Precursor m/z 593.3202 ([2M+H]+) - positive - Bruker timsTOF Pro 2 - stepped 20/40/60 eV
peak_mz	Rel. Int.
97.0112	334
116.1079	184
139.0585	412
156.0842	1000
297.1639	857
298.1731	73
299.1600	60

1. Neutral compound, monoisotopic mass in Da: 296.1558
2. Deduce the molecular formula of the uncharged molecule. C15H24N2O2S
3. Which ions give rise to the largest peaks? 156.0842 C8H14NS+; 139.0585 C8H11S+; 116.1079 C6H14NO+; 97.0112 C5H5S+
4. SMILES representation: CC(CNC(=O)NC1CCC(O)CC1)Cc1cccs1
